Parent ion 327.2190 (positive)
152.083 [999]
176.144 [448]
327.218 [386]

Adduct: [M+H]+
Candidate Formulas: C19H26N4O (+3.3 ppm), C15H31FO6 (+3.9 ppm), C18H30O5 (+7.4 ppm), C12H23FN10 (+8.0 ppm); 19 CHNOPSFCl formulas within 10 ppm
Formula: C19H26N4O
Groups: urea; benzene ring; piperidine; pyrazole
Smiles: c1(NC(=O)N2CCC(c3ccccc3C)CC2)cc(CC)nn1C
Instrument: Bruker timsTOF Pro 2
Collision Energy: 20 eV
Ccs: 191.8
